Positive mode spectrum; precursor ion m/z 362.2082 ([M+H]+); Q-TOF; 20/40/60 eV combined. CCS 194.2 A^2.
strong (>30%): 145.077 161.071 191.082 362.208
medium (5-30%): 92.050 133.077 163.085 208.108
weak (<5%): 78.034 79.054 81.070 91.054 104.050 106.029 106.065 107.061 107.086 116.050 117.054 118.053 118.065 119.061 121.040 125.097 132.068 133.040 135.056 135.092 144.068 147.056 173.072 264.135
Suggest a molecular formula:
C19H27N3O4
Annotated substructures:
amide; pyridine; morpholine
Top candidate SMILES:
O=C(NC1CCOC2(CCOCC2)C1)c1cccnc1N1CCOCC1
Identity:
N-{1,9-dioxaspiro[5.5]undecan-4-yl}-2-(morpholin-4-yl)pyridine-3-carboxamide
